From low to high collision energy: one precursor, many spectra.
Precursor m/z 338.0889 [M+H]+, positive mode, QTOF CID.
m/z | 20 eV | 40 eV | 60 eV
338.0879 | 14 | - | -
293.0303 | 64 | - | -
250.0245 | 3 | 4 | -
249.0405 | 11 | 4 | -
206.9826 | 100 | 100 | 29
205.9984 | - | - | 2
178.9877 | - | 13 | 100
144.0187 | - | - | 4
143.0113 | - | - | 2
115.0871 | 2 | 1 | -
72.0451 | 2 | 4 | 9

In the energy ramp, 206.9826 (C8H3ClF3O+) starts as the base peak and 178.9877 (C7H3ClF3+) ends as it.
Fragments	293.0303 C11H9ClF3N2O2+; 249.0405 C10H9ClF3N2+; 206.9826 C8H3ClF3O+; 178.9877 C7H3ClF3+
Formula	C13H15ClF3N3O2
Smiles	C(F)(F)(F)c1cc(Cl)cc(C(=O)NCCNC(=O)N(C)C)c1
Name	3-chloro-N-{2-[(dimethylcarbamoyl)amino]ethyl}-5-(trifluoromethyl)benzamide
